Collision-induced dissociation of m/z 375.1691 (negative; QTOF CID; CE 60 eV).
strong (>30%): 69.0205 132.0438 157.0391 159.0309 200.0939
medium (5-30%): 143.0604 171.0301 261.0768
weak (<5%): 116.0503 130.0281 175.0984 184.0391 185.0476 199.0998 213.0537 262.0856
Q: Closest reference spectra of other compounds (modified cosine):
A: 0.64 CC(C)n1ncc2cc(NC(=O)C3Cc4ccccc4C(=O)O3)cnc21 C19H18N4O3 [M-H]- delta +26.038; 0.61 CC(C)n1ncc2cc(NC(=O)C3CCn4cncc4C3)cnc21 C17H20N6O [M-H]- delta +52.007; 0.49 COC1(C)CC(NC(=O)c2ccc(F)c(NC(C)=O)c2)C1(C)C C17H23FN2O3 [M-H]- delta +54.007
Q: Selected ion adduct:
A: [M-H]-
Q: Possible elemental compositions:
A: C19H20N8O (+1.0 ppm), C16H26F2N4O2S (+5.1 ppm), C13H25ClN8O3 (+6.8 ppm); 79 CHNOPSFCl formulas within 10 ppm
Q: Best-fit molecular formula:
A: C19H20N8O
Q: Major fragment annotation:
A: 261.0768 C15H9N4O-; 200.0939 C10H10N5-; 159.0309 C7H3N4O-; 143.0604 C9H7N2-; 69.0205 CHN4-
Q: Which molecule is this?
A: 3-phenyl-N-[1-(propan-2-yl)-1H-pyrazolo[3,4-b]pyridin-5-yl]-2-(1H-1,2,3,4-tetrazol-1-yl)propanamide
Q: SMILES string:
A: CC(C)n1ncc2cc(NC(=O)C(Cc3ccccc3)n3cnnn3)cnc21
